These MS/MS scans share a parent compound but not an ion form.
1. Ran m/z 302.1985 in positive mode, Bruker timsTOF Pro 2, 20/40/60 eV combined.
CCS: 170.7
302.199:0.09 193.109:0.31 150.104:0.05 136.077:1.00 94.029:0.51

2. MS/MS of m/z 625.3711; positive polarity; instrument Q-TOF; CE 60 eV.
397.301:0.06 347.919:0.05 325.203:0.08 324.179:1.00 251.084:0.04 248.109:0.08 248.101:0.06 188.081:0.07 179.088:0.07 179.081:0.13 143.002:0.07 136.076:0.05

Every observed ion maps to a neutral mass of 301.1912 from 302.1985 as [M+H]+, 301.1909 from 625.3711 as [2M+Na]+.
formula: C16H23N5O
fragments: from the [M+H]+ precursor, 193.109 C9H13N4O+; 150.104 C8H12N3+; 136.077 C8H10NO+; 94.029 C5H4NO+
smiles: Cc1nc(C2CCCCN2C(=O)c2cccn2C(C)C)n[nH]1
name: 2-(5-methyl-1H-1,2,4-triazol-3-yl)-1-[1-(propan-2-yl)-1H-pyrrole-2-carbonyl]piperidine
